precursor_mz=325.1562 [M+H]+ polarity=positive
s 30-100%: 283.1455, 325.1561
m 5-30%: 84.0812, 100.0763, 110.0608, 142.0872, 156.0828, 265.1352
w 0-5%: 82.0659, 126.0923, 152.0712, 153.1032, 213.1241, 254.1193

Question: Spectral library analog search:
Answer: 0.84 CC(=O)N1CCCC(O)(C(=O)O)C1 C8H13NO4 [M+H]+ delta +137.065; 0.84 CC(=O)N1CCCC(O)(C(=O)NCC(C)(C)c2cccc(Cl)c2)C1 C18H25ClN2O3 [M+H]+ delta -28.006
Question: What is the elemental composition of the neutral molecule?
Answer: C16H21FN2O4
Question: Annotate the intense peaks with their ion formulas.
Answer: 283.1455 C14H20FN2O3+, 265.1352 C14H18FN2O2+, 100.0763 C5H10NO+
Question: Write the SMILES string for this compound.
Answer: CC(=O)N1CCCC(O)(C(=O)NCCOc2cccc(F)c2)C1
Question: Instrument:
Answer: Bruker timsTOF Pro 2
Question: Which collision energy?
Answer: 20/40/60 eV combined
Question: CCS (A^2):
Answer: 170.8
